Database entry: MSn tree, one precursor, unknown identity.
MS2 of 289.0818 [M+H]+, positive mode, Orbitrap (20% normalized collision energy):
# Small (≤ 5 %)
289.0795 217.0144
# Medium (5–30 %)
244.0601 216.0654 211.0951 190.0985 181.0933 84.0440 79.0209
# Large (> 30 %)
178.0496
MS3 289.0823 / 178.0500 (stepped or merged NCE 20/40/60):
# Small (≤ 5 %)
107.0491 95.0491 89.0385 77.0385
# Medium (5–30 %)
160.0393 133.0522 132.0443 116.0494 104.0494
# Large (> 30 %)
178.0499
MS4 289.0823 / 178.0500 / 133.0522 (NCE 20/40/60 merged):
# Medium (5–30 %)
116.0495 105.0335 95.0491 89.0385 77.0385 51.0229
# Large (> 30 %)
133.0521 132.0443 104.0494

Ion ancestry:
C14H13N2O5+, minus C5H5NO2 gives C9H8NO3+, minus CHO2 gives C8H7NO+
{"formula": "C14H12N2O5", "smiles": "O=C1CCC(N2Cc3ccc(C(=O)O)cc3C2=O)C(=O)N1"}
